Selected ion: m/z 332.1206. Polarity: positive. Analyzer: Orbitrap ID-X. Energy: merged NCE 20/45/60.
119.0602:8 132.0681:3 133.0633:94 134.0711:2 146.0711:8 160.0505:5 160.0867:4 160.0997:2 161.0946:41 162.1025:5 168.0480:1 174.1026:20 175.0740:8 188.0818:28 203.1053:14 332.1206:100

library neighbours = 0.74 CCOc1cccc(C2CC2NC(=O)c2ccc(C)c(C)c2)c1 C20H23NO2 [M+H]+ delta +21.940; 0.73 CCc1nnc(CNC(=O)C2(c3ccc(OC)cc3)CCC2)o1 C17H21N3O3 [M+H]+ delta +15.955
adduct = [M+H]+
neutral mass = 331.1132
formula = C17H15F2N3O2
precursor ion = C17H16F2N3O2+
smiles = CCn1c(NC(=O)COc2ccc(F)cc2F)nc2ccccc21
